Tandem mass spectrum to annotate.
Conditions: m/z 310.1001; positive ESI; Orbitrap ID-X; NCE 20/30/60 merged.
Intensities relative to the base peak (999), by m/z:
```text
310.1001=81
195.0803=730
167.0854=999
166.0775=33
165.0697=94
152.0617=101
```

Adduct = [M+H]+
Fragments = 195.0803 C14H11O+, 167.0854 C13H11+, 152.0617 C12H8+
Formula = C17H15N3OS
Smiles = Cn1cnnc1SCc1ccc(C(=O)c2ccccc2)cc1
Name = (4-{[(4-methyl-4H-1,2,4-triazol-3-yl)sulfanyl]methyl}phenyl)(phenyl)methanone
